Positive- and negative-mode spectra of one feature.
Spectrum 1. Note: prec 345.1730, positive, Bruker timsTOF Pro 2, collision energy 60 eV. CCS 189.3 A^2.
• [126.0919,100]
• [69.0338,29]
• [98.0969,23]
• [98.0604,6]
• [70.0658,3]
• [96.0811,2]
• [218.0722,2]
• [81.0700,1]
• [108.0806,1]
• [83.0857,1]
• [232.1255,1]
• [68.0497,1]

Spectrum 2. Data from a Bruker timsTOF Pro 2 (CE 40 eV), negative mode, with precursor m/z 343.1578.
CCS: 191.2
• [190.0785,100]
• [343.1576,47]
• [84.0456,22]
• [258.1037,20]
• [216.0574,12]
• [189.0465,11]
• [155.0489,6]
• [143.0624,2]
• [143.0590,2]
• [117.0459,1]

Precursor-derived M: 344.1657 from 345.1730 as [M+H]+, 344.1651 from 343.1578 as [M-H]-.
formula: C18H21FN4O2
fragments: from the [M+H]+ precursor, 126.0919 C7H12NO+; 98.0969 C6H12N+; 98.0604 C5H8NO+; 70.0658 C4H8N+; 69.0338 C4H5O+
smiles: CCC(C(=O)Nc1ccc(-n2cc(C)cn2)c(F)c1)N1CCCC1=O
